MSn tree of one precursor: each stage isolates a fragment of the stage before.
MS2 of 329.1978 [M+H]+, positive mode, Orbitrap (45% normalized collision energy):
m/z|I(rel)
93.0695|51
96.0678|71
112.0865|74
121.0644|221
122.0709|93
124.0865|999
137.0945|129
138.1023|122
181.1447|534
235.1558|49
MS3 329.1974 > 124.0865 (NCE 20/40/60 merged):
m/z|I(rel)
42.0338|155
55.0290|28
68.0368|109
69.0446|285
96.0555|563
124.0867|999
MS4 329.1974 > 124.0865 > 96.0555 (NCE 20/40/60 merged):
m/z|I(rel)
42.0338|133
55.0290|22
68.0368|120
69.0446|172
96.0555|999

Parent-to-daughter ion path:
C18H25N4O2+ -(C12H15NO2)-> C6H10N3+ -(C2H4)-> C4H6N3+
Q: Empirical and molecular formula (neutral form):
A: C18H24N4O2
Q: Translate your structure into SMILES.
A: CCn1ccnc1N1CCN(C(=O)C(C)Oc2ccccc2)CC1
